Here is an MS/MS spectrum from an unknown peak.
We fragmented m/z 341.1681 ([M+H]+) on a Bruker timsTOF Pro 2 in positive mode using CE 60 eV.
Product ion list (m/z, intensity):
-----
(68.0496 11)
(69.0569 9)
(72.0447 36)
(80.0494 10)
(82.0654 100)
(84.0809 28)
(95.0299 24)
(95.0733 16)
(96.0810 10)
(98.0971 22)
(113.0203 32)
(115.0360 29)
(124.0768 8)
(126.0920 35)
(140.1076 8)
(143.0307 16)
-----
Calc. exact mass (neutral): 340.1598. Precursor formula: C17H23F2N2O3+. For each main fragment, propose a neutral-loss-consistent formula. 126.0920 C7H12NO+; 115.0360 C6H5F2+; 113.0203 C6H3F2+; 82.0654 C5H8N+; 72.0447 C3H6NO+. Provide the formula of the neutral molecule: C17H22F2N2O3. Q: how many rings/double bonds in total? 7. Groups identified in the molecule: amide, benzene ring, piperidine, aryl fluoride. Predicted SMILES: CN(C)C(=O)CC1CCN(C(=O)COc2ccc(F)cc2F)CC1.
